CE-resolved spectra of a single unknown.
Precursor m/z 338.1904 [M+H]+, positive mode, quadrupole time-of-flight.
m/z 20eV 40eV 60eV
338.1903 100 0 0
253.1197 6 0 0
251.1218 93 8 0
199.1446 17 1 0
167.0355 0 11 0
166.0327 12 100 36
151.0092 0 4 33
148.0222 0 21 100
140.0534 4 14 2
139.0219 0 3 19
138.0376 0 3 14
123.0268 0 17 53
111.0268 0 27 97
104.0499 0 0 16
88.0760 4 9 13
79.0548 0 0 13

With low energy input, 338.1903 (C17H28N3O2S+) is the prominent product ion; with high energy input, 148.0222 (C8H6NS+) is.
Which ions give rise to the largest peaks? 251.1218 C13H19N2OS+; 199.1446 C10H19N2O2+; 166.0327 C8H8NOS+; 151.0092 C7H5NOS+; 148.0222 C8H6NS+; 140.0534 C7H10NS+; 138.0376 C7H8NS+; 123.0268 C7H7S+
Determine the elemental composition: C17H27N3O2S
Best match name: N-[2-methyl-2-(morpholin-4-yl)butyl]-4H,5H,6H,7H-thieno[3,2-c]pyridine-5-carboxamide
Identify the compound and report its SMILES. CCC(C)(CNC(=O)N1CCc2sccc2C1)N1CCOCC1
